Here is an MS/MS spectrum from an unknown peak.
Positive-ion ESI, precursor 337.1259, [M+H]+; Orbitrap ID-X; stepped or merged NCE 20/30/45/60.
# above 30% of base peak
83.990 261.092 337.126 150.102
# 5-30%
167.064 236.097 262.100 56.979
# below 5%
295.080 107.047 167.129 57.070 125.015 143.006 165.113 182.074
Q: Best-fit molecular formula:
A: C14H20N6S2
Q: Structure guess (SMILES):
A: CC(C)Cc1cc(-c2nn3c(CSC(C)C)nnc3s2)n[nH]1
